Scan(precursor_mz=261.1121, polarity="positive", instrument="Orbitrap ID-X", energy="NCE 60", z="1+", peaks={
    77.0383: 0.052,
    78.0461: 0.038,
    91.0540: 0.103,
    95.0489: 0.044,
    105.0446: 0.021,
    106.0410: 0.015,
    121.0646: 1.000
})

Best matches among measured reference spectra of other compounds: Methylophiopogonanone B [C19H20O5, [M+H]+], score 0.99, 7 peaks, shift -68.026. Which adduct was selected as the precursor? [M+H]+. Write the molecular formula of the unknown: C15H16O4. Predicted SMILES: COc1ccc(CCc2cc(OC)cc(=O)o2)cc1. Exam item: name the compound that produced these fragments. 7,8-Dihydroyangonin.
